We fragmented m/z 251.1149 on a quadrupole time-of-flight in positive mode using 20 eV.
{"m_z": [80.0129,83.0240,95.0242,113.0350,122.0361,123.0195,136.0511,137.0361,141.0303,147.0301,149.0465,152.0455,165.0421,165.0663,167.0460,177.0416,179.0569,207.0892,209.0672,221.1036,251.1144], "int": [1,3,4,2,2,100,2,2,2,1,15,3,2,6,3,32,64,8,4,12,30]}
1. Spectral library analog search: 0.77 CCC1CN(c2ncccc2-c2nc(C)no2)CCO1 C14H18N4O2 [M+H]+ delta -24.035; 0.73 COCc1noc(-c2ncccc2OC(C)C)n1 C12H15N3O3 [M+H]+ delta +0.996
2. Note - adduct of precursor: [M+H]+
3. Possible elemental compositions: C11H14N4O3 (+4.1 ppm), C9H16F2N4S (+5.0 ppm), C6H15ClN8O (+7.6 ppm); 12 CHNOPSFCl formulas within 10 ppm
4. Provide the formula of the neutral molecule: C11H14N4O3
5. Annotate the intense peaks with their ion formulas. 179.0569 C7H7N4O2+; 177.0416 C7H5N4O2+; 149.0465 C6H5N4O+
6. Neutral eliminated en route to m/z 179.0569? C4H8O
7. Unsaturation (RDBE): 7
8. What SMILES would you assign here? CCCn1nc(-c2nc(COC)no2)ccc1=O
